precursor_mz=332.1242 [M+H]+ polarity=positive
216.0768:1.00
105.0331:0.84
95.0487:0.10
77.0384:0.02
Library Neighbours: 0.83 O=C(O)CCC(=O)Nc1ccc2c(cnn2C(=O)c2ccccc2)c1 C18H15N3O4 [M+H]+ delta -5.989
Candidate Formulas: C16H17N3O5 (+0.3 ppm), C9H20ClF2N7S (+3.5 ppm), C14H22NO6P (-4.7 ppm); 28 CHNOPSFCl formulas within 5 ppm
Formula: C16H17N3O5
Fragments: 216.0768 C11H10N3O2+, 105.0331 C7H5O+
Class: Pyrimidine 2-deoxyribonucleosides
Smiles: O=C(Nc1ccn(C2CC(O)C(CO)O2)c(=O)n1)c1ccccc1
Name: N4-Benzoyl-2'-deoxycytidine
Instrument: Orbitrap ID-X
Collision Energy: merged NCE 15/20/60
